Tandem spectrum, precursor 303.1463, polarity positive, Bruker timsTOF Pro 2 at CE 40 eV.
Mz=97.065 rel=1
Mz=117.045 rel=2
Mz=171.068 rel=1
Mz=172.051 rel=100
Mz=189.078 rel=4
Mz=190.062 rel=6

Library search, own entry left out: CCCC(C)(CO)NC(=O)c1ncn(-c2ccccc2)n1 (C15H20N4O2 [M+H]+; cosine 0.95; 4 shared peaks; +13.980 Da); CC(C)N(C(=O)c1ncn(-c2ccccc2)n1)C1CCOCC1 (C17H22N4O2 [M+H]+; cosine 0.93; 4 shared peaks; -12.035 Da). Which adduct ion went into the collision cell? [M+H]+. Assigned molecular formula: C15H18N4O3. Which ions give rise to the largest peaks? 190.062 C9H8N3O2+; 189.078 C9H9N4O+; 172.051 C9H6N3O+. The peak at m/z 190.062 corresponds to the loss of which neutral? C6H11NO. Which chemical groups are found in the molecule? amide; alcohol; benzene ring. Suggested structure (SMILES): O=C(NC1(CO)CCOCC1)c1ncn(-c2ccccc2)n1.
